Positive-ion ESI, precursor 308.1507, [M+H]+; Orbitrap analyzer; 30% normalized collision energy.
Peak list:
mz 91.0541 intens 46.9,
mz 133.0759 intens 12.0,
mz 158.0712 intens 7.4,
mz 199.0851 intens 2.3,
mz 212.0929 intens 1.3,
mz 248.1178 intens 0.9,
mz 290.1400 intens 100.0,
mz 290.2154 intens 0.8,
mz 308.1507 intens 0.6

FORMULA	C17H17N5O
NAME	Ogerin
SMILES	Nc1nc(NCc2ccccc2)nc(-c2ccccc2CO)n1
